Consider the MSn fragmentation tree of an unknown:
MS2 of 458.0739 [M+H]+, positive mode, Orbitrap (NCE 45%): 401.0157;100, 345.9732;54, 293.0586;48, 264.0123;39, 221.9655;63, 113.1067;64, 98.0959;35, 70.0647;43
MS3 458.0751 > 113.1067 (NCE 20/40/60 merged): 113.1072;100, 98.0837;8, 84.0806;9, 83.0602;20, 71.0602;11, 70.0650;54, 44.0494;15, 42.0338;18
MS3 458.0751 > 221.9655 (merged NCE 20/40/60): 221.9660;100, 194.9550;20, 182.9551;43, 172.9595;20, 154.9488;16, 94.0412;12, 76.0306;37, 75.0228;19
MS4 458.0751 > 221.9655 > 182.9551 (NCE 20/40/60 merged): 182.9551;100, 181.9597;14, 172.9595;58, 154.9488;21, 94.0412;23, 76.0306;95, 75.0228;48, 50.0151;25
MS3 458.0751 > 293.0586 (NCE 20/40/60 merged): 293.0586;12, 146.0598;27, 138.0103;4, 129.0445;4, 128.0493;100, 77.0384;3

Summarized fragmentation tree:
C21H22BrClN5+ -(C15H9BrClN3)-> C6H13N2+
C21H22BrClN5+ -(C5H12BrN)-> C16H10ClN4+
Give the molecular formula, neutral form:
C21H21BrClN5
Compound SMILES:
CC1CN(c2nc(-c3ccc(Cl)cc3)nnc2-c2ccc(Br)cc2)CC(C)N1
What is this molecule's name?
6-(4-bromophenyl)-3-(4-chlorophenyl)-5-(3,5-dimethyl-1-piperazinyl)-1,2,4-triazine
